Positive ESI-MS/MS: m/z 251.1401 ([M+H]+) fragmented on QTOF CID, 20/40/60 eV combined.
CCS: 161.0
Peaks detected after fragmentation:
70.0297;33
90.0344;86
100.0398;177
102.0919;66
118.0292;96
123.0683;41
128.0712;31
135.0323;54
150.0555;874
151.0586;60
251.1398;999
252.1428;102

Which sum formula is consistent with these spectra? C13H18N2O3. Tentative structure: COc1ccc(CC(=O)N2CCC(OC)C2)nc1.
